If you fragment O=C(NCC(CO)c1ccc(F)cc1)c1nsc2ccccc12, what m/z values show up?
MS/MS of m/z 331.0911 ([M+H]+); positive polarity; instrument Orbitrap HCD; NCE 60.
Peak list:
# big peaks (over 30%)
109.0448 [C7H6F+] / 115.0543 [C9H7+] / 134.0060 [C7H4NS+] / 135.0605 [C9H8F+] / 152.0165 / 180.0116
# mid-size peaks (5 to 30%)
133.0449 [C9H6F+]
# small peaks (up to 5%)
83.0291
